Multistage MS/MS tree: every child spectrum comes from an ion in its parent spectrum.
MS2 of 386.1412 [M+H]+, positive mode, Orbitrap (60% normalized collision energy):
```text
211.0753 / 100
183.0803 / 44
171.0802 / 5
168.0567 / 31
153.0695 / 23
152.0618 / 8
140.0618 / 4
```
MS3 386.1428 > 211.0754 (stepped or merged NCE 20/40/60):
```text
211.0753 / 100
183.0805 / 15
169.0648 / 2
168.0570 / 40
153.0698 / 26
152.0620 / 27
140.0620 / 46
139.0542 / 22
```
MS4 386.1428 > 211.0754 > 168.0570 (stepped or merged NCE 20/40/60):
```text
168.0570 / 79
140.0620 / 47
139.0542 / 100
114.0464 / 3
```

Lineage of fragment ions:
C21H24NO4S+ -(C7H13NO2S)-> C14H11O2+ -(C2H3O)-> C12H8O+
Empirical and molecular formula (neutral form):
C21H23NO4S
Structure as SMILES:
c1ccc(OC)cc1-c1ccc(C(=O)N2CCC(SCC(=O)OC)C2)cc1
